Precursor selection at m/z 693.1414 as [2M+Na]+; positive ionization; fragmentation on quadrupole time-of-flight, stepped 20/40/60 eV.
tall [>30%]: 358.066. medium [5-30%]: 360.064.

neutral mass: 335.0762
formula: C15H17N3O2S2
